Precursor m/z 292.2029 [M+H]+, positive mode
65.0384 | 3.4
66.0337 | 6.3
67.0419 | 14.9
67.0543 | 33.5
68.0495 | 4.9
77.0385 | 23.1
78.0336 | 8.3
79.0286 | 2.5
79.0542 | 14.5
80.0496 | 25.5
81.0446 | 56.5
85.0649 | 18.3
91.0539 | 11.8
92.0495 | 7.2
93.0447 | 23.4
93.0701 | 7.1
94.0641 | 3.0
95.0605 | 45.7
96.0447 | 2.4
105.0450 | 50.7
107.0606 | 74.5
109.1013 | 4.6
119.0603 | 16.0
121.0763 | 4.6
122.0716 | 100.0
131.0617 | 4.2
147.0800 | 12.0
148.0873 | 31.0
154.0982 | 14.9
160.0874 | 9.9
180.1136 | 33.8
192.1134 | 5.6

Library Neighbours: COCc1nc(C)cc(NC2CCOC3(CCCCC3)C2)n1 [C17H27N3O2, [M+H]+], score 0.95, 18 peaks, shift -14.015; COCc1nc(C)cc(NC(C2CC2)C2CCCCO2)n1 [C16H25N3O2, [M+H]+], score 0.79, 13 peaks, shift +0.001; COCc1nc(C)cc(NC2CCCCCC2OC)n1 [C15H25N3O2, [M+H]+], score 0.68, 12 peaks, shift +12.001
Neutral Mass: 291.1947
Candidate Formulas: C13H26FN3O3 (-0.7 ppm), C9H25N9S (+0.9 ppm), C15H30ClNO2 (-3.0 ppm), C16H25N3O2 (+3.3 ppm), C11H26ClN7 (+6.2 ppm); 9 CHNOPSFCl formulas within 10 ppm
Formula: C16H25N3O2
Smiles: COCc1nc(C)cc(NC2CCOC3(CCCC3)C2)n1
Instrument: Bruker timsTOF Pro 2
Collision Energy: 60 eV
Ccs: 177.7
